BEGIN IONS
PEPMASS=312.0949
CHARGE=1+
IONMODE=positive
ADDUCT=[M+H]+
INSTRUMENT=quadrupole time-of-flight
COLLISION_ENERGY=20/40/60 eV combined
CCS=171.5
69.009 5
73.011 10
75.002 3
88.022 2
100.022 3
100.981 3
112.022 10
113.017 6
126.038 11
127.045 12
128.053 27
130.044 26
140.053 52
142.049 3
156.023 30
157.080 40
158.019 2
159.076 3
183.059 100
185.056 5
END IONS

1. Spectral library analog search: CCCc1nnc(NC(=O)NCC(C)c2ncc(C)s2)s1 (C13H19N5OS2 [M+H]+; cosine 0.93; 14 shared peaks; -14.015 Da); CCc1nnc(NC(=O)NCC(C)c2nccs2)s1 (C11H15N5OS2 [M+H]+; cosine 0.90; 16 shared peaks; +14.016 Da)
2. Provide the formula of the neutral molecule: C12H17N5OS2
3. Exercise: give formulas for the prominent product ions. 183.059 C8H11N2OS+; 157.080 C7H13N2S+; 140.053 C7H10NS+
4. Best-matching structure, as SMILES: CCc1nnc(NC(=O)NCC(C)c2ncc(C)s2)s1
